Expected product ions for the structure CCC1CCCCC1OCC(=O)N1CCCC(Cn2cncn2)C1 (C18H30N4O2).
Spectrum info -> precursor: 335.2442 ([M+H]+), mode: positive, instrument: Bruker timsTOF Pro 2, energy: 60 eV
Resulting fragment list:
dominant (> 30 %)	98.0972 [C6H12N+]
intermediate (5–30 %)	156.1031 [C8H14NO2+] / 110.0973 [C7H12N+] / 81.0705 [C6H9+] / 79.0548 [C6H7+]
minor (≤ 5 %)	102.0557 [C4H8NO2+] / 96.0816 [C6H10N+] / 69.0701 [C5H9+]
Collision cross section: 183.4
